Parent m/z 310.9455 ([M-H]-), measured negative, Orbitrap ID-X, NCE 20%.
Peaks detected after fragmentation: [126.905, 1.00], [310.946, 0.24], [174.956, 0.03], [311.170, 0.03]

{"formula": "C8H10ClIN2O", "smiles": "CC(CO)Nc1cc(I)c(Cl)cn1"}
